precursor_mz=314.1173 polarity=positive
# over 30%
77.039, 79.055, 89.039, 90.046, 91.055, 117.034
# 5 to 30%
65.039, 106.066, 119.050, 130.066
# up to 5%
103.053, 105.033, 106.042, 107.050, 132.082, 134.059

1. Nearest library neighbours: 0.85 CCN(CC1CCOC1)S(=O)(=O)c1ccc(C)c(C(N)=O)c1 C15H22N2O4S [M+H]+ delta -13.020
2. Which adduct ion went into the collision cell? [M+H]+
3. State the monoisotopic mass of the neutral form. 313.1096
4. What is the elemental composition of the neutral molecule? C13H19N3O4S
5. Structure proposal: O=C(CN(CC)S(=O)(=O)c1ccc(C)c(C(N)=O)c1)NC
6. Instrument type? Bruker timsTOF Pro 2
7. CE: 60 eV
8. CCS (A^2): 166.0
